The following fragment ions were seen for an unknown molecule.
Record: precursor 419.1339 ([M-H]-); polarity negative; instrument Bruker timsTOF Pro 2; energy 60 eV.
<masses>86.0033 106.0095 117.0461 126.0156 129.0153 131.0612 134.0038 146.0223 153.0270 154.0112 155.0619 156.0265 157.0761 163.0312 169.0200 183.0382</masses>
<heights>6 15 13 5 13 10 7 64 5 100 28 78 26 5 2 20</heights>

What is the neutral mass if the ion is [M-H]-? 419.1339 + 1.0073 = 420.1412 Da.
Mass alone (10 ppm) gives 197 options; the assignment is C20H19F3N4O3, error +0.6 ppm, RDBE 12.
Diagnostic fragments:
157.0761 C10H9N2-, loss of C10H9F3N2O3
156.0265 C7H4F2NO-, loss of C13H14FN3O2
155.0619 C10H7N2-, loss of C10H11F3N2O3
154.0112 C7H2F2NO-, loss of C13H16FN3O2
146.0223 C6H3F3N-, loss of C14H15N3O3
117.0461 C7H5N2-, loss of C13H13F3N2O3
106.0095 C6HFN-, loss of C14H17F2N3O3
Suggested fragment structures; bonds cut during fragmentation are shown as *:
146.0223 *Nc1ccc(F)c(F)c1F
Identified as 2-{[2-(2-oxopyrrolidin-1-yl)phenyl]amino}-N-{[(2,3,4-trifluorophenyl)carbamoyl]methyl}acetamide (C20H19F3N4O3); SMILES: O=C(CNc1ccccc1N1CCCC1=O)NCC(=O)Nc1ccc(F)c(F)c1F
